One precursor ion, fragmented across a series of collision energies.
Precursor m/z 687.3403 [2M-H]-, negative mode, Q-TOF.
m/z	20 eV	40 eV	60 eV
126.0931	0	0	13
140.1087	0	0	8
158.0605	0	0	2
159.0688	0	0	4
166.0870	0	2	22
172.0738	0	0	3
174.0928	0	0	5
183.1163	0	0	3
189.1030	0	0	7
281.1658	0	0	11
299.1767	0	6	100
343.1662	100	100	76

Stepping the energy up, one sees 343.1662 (C19H23N2O4-) lose its lead to 299.1767 (C18H23N2O2-).
1. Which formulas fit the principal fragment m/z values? 343.1662 C19H23N2O4-; 299.1767 C18H23N2O2-; 281.1658 C18H21N2O-; 166.0870 C9H12NO2-; 126.0931 C7H12NO-
2. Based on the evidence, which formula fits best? C19H24N2O4
3. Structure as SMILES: O=C(O)c1cccc2c1CCN(C(=O)CN1CCCCCCC1=O)C2
